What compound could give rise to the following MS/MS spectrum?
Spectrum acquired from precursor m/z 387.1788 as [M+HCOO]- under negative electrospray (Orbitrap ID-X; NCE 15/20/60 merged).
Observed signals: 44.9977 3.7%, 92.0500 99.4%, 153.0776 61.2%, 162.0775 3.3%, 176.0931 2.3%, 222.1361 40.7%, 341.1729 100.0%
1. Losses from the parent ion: CH2O2 (formic acid from the adduct) to 341.1729
2. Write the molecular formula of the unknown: C17H22N6O2
3. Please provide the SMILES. CN(C)c1nc(N2CCOCC2)ncc1NC(=O)Nc1ccccc1
